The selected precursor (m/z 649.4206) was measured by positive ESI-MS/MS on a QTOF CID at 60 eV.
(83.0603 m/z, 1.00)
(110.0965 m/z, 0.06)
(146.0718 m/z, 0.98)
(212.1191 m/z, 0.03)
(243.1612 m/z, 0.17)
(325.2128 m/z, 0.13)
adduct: [2M+H]+
formula: C18H24N6
precursor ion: C36H49N12+
fragments: 325.2128 C18H25N6+, 243.1612 C14H19N4+, 146.0718 C8H8N3+, 110.0965 C7H12N+, 83.0603 C4H7N2+
smiles: CN(CC1CCCN(C)C1c1cncn1C)c1ccc(C#N)nc1
